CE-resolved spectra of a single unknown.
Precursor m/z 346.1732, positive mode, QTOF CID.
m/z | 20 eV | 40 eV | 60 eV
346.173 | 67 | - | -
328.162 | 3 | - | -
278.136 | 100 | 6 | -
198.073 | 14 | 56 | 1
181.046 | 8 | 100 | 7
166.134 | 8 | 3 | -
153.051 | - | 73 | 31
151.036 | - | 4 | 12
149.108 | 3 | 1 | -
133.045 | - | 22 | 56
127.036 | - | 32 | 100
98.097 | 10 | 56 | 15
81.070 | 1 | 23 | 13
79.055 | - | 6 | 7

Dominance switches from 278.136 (C16H18F2NO+) to 127.036 (C7H5F2+) across the collision energy range.
1. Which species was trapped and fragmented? [M+H]+
2. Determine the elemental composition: C19H21F2N3O
3. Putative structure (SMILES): O=C(NC1CCCCC1n1cccn1)C1CC1c1c(F)cccc1F
4. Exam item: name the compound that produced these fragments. 2-(2,6-difluorophenyl)-N-[2-(1H-pyrazol-1-yl)cyclohexyl]cyclopropane-1-carboxamide
